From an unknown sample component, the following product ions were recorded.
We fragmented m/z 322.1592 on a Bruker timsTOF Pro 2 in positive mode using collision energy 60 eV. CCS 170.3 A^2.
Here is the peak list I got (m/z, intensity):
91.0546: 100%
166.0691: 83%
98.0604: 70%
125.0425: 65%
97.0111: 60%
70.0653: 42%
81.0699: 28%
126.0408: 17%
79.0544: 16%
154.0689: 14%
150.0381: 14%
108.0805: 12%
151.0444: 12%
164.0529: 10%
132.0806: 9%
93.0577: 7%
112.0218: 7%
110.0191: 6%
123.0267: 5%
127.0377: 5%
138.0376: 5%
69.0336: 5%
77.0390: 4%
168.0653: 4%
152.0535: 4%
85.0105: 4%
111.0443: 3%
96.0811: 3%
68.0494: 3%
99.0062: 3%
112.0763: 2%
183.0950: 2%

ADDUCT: [M+H]+
NEUTRAL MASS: 321.1511
FORMULA: C16H23N3O2S
NAME: 1-acetyl-N-[(2-methyl-4,5,6,7-tetrahydro-1,3-benzothiazol-4-yl)methyl]pyrrolidine-3-carboxamide
SMILES: CC(=O)N1CCC(C(=O)NCC2CCCc3sc(C)nc32)C1
